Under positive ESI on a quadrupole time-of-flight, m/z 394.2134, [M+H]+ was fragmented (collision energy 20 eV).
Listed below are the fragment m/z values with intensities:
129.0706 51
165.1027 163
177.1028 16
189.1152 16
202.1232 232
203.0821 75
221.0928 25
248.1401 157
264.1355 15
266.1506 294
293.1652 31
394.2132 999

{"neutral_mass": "393.2052", "precursor_ion": "C23H28N3O3+", "fragments": "293.1652 C19H21N2O+; 266.1506 C13H20N3O3+; 248.1401 C13H18N3O2+; 203.0821 C11H11N2O2+; 202.1232 C13H16NO+; 165.1027 C9H13N2O+; 129.0706 C10H9+", "formula": "C23H27N3O3", "rdbe": "12", "groups": "amide, tertiary amine, benzene ring, morpholine", "smiles": "CN(C)C(=O)c1cccc(NC(=O)CN2CCOC3(CCc4ccccc43)C2)c1"}
